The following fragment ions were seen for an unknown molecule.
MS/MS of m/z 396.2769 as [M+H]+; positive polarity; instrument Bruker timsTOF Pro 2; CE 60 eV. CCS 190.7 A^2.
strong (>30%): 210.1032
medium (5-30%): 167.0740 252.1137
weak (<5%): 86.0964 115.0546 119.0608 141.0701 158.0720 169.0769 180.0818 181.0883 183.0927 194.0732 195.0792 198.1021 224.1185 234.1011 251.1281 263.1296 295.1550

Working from [M+H]+: M = 396.2769 - 1.0073 = 395.2696 Da.
25 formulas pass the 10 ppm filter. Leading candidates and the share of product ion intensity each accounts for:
C23H33N5O +2.8 ppm, 98%
C15H37N7O3S +4.5 ppm, 19%
C18H33F4N5 +6.1 ppm, 15%
Chosen: C23H33N5O. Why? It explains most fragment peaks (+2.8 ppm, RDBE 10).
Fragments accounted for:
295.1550 C17H19N4O+, loss of C6H15N
252.1137 C15H14N3O+, loss of C8H20N2
224.1185 C14H14N3+, loss of C9H20N2O
210.1032 C13H12N3+, loss of C10H22N2O
Rough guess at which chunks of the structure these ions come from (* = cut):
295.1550 *CCNC(=O)CCc1c(C)nc2c3ccccc3nn2c1C
252.1137 *C(=O)CCc1c(C)nc2c3ccccc3nn2c1C
224.1185 *CCc1c(C)nc2c3ccccc3nn2c1C
210.1032 *Cc1c(C)nc2c3ccccc3nn2c1C
ID: Cc1nc2c3ccccc3nn2c(C)c1CCC(=O)NCCN(C(C)C)C(C)C  FORMULA: C23H33N5O
